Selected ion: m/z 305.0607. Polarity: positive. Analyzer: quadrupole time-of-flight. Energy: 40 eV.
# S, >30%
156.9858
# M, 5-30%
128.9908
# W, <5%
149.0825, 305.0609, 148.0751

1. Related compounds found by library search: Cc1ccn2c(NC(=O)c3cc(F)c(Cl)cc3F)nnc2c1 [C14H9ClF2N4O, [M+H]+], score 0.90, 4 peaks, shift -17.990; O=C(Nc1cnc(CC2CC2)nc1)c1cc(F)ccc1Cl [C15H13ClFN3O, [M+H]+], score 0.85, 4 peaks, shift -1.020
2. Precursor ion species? [M+H]+
3. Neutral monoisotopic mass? 304.0527
4. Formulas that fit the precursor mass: C14H10ClFN4O (+2.3 ppm), C9H15F2O7P (+3.5 ppm), C11H16ClF3O2S (+7.4 ppm), C8H15Cl2FN4O3 (+9.5 ppm); 73 CHNOPSFCl formulas within 10 ppm
5. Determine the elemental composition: C14H10ClFN4O
6. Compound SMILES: c1(NC(=O)c2cc(F)ccc2Cl)nnc2cc(C)ccn12
